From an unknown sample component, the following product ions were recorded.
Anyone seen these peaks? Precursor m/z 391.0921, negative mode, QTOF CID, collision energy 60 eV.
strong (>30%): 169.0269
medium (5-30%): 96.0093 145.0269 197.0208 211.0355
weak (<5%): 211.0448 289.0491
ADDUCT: [M-H]-
NEUTRAL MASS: 392.0984
PRECURSOR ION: C19H14F3N2O4-
FRAGMENTS: 289.0491 C16H8F3O2-, 145.0269 C7H4F3-, 96.0093 C4H2NO2-
FORMULA: C19H15F3N2O4
RDBE: 12
GROUPS: amide; imide; benzene ring; furan; trifluoromethyl
SMILES: O=C1CC(N(C(=O)c2ccc(-c3cccc(C(F)(F)F)c3)o2)C2CC2)C(=O)N1
